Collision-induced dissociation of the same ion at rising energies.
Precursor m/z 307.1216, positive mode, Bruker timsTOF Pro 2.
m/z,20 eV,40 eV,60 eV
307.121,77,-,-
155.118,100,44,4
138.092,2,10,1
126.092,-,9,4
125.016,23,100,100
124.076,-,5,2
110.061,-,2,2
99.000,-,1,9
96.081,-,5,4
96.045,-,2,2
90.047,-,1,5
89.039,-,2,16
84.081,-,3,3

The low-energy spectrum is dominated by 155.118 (C8H15N2O+), the high-energy spectrum by 125.016 (C7H6Cl+).
Q: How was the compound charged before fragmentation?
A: [M+H]+
Q: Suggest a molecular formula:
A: C16H19ClN2O2
Q: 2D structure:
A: c1ccc(CC(=O)N2CCCC3C(=O)N(C)CC32)c(Cl)c1
